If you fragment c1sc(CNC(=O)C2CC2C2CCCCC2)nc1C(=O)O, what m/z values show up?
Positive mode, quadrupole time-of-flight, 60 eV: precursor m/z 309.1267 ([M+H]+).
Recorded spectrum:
strong (>30%): 91.0547 105.0704
medium (5-30%): 77.0389 79.0546 81.0704 107.0855
weak (<5%): 83.0492 93.0703 95.0855 103.0549 111.9854 133.1018
CCS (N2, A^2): 177.9
